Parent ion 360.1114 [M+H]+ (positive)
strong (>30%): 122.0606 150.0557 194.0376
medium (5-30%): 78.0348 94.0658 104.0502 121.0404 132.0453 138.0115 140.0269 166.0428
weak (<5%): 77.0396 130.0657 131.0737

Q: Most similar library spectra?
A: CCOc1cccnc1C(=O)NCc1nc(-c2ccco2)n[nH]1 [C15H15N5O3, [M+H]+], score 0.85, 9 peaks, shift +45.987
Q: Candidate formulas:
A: C11H18ClN9OS (-0.6 ppm), C15H21NO7S (+0.7 ppm), C18H18ClN3O3 (+1.3 ppm), C14H14ClN9O (+8.7 ppm); 92 CHNOPSFCl formulas within 10 ppm
Q: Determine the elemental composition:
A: C18H18ClN3O3
Q: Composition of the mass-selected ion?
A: C18H19ClN3O3+
Q: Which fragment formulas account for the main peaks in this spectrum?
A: 194.0376 C10H9ClNO+, 166.0428 C9H9ClN+, 150.0557 C8H8NO2+, 140.0269 C7H7ClN+, 122.0606 C7H8NO+, 104.0502 C7H6N+, 94.0658 C6H8N+, 78.0348 C5H4N+
Q: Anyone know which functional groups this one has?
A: amide, lactam, benzene ring, pyridine, aryl chloride
Q: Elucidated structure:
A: CCOc1cccnc1C(=O)NC1CCN(c2ccccc2Cl)C1=O
Q: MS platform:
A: Bruker timsTOF Pro 2
Q: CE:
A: 40 eV
Q: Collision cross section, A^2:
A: 183.9
